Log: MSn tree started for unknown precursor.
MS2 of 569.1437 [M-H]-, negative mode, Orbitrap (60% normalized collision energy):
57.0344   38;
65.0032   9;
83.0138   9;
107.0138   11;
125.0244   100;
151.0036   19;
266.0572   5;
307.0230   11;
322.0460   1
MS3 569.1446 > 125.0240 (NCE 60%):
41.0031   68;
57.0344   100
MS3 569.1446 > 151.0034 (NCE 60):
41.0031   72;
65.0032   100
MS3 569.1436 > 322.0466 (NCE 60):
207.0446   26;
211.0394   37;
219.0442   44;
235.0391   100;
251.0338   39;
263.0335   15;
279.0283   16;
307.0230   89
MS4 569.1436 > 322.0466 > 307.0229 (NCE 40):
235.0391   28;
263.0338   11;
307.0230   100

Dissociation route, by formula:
C32H25O10- -(C26H20O7)-> C6H5O3-
C32H25O10- -(C25H22O6)-> C7H3O4-
C32H25O10- -(C14H15O4)-> C18H10O6- -(CH3)-> C17H7O6-
Question: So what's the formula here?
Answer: C32H26O10
Question: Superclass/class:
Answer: Flavonoids / Biflavonoids and polyflavonoids
Question: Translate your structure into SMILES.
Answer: COc1ccc(C2Oc3cc(O)cc(O)c3C(=O)C2C2C(=O)c3c(O)cc(O)cc3OC2c2ccc(OC)cc2)cc1
Question: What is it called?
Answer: (-)-CHAMAEJASMENIN B
Question: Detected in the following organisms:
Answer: Stellera chamaejasme, Wikstroemia sikokiana, Wikstroemia indica
